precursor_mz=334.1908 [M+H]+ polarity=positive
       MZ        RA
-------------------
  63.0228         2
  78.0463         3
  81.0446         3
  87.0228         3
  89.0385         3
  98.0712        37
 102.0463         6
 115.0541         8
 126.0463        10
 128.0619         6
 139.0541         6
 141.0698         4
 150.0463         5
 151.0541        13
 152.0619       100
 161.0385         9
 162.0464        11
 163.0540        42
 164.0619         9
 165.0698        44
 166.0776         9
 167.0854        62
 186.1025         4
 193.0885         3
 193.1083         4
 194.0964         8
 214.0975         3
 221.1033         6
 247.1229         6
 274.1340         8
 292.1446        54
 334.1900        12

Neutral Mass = 333.1841
Formula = C21H23N3O
Neutral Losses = C3H6 (propene) to 292.1446
Smiles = Cc1cc(NC(=O)C(c2ccccc2)c2ccccc2)n(C(C)C)n1
Instrument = Orbitrap ID-X, MSn scans merged into one pseudo-MS2
Collision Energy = merged NCE 20/30/40/45/60
